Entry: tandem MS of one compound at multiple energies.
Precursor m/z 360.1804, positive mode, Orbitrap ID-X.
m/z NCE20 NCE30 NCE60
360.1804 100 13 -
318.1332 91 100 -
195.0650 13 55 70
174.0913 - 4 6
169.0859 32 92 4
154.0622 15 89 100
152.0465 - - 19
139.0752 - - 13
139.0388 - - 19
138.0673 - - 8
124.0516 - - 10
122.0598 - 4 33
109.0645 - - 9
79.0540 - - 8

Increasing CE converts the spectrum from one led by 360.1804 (C20H26NO5+) to one led by 154.0622 (C8H10O3+).
Determine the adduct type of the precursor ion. [M+H]+
Major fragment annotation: 318.1332 C17H20NO5+, 195.0650 C10H11O4+, 169.0859 C9H13O3+, 154.0622 C8H10O3+, 152.0465 C8H8O3+, 139.0752 C8H11O2+, 124.0516 C7H8O2+, 122.0598 C7H8NO+
Which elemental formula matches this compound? C20H25NO5
Top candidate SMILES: COc1cc(C(=O)Nc2cc(C)c(O)cc2C(C)C)cc(OC)c1OC
